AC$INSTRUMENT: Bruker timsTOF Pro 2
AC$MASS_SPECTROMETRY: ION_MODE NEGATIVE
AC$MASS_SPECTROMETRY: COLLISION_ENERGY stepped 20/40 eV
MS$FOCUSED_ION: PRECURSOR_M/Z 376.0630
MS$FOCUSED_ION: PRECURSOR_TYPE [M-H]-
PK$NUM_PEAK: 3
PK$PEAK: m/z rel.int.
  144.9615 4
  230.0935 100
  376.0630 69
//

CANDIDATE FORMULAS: C18H17Cl2N3O2 (+1.3 ppm), C11H21FNO8PS (-1.8 ppm), C16H18F3NO2S2 (-7.5 ppm); 148 CHNOPSFCl formulas within 10 ppm
FORMULA: C18H17Cl2N3O2
SMILES: NC(=O)c1ccc(N2CCCC2)c(NC(=O)c2cc(Cl)ccc2Cl)c1
